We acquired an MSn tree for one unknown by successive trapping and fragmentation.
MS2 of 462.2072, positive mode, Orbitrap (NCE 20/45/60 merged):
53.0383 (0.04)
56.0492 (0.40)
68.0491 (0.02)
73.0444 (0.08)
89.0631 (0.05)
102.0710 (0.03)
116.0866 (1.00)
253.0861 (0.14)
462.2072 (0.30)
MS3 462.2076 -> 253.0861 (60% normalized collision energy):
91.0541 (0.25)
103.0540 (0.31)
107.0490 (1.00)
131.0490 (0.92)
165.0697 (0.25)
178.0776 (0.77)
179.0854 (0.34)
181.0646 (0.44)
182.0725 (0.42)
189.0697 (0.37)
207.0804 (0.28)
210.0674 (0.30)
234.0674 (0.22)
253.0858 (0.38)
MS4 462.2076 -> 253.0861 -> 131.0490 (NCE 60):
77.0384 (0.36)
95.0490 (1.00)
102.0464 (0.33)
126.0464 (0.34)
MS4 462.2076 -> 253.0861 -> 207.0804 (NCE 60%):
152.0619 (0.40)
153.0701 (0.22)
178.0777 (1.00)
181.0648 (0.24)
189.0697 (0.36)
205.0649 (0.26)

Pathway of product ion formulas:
C28H29FNO4+ -(C12H16FNO)-> C16H13O3+ -(C7H6O2)-> C9H7O+
C28H29FNO4+ -(C12H16FNO)-> C16H13O3+ -(CH2O2)-> C15H11O+
Name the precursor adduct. [M+H]+. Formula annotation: C28H28FNO4. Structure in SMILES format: CC1=C(c2cccc(O)c2)C(c2ccc(OCCN3CC(CF)C3)cc2)Oc2ccc(O)cc21.
